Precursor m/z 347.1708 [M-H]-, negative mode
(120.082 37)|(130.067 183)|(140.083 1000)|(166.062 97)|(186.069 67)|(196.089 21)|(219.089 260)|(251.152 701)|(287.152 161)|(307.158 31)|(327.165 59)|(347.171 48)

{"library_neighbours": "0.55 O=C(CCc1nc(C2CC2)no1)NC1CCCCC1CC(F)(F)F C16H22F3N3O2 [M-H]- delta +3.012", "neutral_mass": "348.1773", "formula": "C15H23F3N4O2", "fragments": "327.165 C15H21F2N4O2-, 307.158 C15H20FN4O2-, 287.152 C15H19N4O2-, 251.152 C12H19N4O2-, 166.062 C7H8N3O2-, 140.083 C6H10N3O-, 120.082 C8H10N-", "smiles": "COCCn1cc(NC(=O)N(CCC(F)(F)F)C2CCCC2)cn1", "instrument": "Bruker timsTOF Pro 2", "collision_energy": "20 eV", "ccs": "186.9"}
